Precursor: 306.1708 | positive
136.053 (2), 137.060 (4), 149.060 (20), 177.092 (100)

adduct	[M+H]+
formula	C17H23NO4
fragments	177.092 C11H13O2+; 149.060 C9H9O2+; 137.060 C8H9O2+
groups	amide; benzene ring
smiles	CC(C)(C(=O)NC1CCCOC1)c1ccc2c(c1)OCCO2
instrument	Bruker timsTOF Pro 2
collision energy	40 eV
ccs	173.2
